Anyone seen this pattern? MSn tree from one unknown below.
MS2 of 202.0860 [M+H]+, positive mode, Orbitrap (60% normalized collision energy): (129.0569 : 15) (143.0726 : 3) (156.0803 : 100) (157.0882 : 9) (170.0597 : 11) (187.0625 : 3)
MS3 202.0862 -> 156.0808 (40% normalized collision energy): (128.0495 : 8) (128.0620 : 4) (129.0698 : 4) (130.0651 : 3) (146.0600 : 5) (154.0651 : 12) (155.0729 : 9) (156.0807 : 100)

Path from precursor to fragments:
C12H12NO2+ -(CH2O2)-> C11H10N+
{"formula": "C12H11NO2", "name": "2-(quinolin-3-yl)propanoic acid", "smiles": "CC(C(=O)O)c1cnc2ccccc2c1"}
